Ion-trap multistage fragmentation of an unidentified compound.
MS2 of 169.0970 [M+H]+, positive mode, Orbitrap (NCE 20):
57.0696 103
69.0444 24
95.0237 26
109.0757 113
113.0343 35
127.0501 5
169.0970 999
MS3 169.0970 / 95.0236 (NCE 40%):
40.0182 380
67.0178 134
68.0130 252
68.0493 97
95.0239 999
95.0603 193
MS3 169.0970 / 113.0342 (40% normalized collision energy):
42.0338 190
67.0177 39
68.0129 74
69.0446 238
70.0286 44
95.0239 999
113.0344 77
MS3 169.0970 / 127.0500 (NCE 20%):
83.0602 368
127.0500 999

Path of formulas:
C8H13N2O2+, minus C4H10O gives C4H3N2O+
C8H13N2O2+, minus C4H8 gives C4H5N2O2+
C8H13N2O2+, minus C3H6 gives C5H7N2O2+
1. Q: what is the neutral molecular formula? C8H12N2O2
2. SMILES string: CC(C)(C)c1[nH]ncc1C(=O)O
